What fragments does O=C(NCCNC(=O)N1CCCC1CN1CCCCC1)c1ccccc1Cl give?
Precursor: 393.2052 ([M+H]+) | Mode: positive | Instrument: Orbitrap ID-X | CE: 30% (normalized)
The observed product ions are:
Large (over 30%):
169.1701 [C10H21N2+]
Medium (5 to 30%):
84.0808 [C5H10N+],308.1167 [C15H19ClN3O2+],86.0964 [C5H12N+]
Small (up to 5%):
127.0867 [C6H11N2O+],393.2052 [C20H30ClN4O2+],195.1494 [C11H19N2O+]
